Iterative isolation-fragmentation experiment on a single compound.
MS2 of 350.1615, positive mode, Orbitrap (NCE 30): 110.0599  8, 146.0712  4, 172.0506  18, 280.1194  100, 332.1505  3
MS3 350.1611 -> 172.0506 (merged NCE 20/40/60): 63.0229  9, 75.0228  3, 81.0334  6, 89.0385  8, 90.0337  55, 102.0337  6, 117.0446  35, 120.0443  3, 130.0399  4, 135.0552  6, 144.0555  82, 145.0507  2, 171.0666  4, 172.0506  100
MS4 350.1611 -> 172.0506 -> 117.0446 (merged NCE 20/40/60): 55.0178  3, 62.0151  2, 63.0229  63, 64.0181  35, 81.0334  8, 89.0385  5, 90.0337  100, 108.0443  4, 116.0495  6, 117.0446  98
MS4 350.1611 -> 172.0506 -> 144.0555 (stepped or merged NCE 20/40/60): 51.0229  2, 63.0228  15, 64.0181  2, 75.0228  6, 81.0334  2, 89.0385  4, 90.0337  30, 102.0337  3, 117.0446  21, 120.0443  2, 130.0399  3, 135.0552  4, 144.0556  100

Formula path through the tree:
C19H20N5O2+ -(C10H14N2O)-> C9H6N3O+ -(C2HNO)-> C7H5N2+
C19H20N5O2+ -(C10H14N2O)-> C9H6N3O+ -(CO)-> C8H6N3+
Which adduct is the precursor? [M+H]+
State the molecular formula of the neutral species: C19H19N5O2
Which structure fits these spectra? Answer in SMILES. CC(C)C(=O)Nc1cccc(NC(=O)c2cccc(-c3ncn[nH]3)c2)c1
